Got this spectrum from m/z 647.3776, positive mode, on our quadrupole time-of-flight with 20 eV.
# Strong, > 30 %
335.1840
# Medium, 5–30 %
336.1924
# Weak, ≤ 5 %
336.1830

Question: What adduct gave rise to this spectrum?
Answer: [2M+Na]+
Question: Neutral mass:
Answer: 312.1950
Question: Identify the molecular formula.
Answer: C18H24N4O
Question: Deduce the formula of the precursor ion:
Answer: C36H48N8NaO2+
Question: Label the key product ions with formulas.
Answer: 335.1840 C18H24N4NaO+
